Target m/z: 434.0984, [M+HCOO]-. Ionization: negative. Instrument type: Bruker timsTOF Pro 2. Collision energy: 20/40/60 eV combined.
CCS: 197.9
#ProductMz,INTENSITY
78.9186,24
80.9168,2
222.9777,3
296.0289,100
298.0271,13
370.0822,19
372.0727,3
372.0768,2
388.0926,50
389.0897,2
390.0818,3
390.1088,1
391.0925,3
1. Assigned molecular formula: C20H24BrNO2
2. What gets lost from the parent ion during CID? CH2O2 (formic acid from the adduct) to 388.0926
3. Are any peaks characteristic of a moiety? 78.9186 = bromide
4. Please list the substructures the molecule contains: amide; alcohol; benzene ring; aryl bromide
5. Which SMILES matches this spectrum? Cc1cc(CCC(=O)NC(C)C(O)Cc2ccccc2)ccc1Br
